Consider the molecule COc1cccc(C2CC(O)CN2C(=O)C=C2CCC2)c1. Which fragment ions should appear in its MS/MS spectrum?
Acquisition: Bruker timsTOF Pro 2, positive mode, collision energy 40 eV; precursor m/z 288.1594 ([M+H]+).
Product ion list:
> 30 %: 95.049 [C6H7O+], 144.057 [C10H8O+]
5–30 %: 67.018 [C4H3O+], 159.081 [C11H11O+]
≤ 5 %: 91.056 [C7H7+], 105.071 [C8H9+], 135.081 [C9H11O+], 176.107 [C11H14NO+]
